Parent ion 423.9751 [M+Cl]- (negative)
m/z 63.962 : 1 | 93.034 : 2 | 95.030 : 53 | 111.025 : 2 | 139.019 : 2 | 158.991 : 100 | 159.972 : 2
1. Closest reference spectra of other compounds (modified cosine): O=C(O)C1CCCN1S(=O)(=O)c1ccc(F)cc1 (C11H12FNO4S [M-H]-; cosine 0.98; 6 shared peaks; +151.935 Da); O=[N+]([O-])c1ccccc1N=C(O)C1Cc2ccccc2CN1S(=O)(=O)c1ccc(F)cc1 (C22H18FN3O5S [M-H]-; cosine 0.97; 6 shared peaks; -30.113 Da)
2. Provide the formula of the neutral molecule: C16H14Cl2FNO3S
3. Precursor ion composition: C16H14Cl3FNO3S-
4. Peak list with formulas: 95.030 C6H4F-
5. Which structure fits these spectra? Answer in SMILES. O=C(CCCS(=O)(=O)c1ccc(F)cc1)Nc1cccc(Cl)c1Cl
6. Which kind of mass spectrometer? Orbitrap ID-X
7. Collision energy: NCE 60%
